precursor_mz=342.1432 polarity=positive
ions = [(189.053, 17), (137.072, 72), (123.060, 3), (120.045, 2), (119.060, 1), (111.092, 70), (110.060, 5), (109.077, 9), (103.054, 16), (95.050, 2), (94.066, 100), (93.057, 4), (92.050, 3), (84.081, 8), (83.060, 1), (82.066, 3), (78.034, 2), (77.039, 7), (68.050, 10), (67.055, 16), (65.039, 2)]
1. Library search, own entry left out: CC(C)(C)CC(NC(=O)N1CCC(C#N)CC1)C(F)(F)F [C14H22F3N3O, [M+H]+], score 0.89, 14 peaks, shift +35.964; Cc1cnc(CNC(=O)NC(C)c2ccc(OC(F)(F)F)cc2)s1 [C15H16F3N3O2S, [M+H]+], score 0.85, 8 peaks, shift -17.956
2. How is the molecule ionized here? [M+H]+
3. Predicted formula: C16H18F3N3O2
4. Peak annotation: 189.053 C9H8F3O+; 111.092 C6H11N2+; 103.054 C8H7+; 94.066 C6H8N+; 67.055 C5H7+
5. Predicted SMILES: N#CC1CCN(C(=O)NCCc2ccc(OC(F)(F)F)cc2)CC1
6. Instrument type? Bruker timsTOF Pro 2
7. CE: 40 eV
8. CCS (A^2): 173.2
